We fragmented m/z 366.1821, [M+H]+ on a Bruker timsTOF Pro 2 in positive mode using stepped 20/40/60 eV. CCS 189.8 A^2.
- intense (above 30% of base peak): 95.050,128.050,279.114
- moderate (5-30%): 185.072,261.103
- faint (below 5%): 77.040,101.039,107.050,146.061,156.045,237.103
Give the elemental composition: C21H23N3O3. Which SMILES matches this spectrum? Cc1ccc(C(CNC(=O)c2ccc3ccccc3n2)N2CCOCC2)o1.
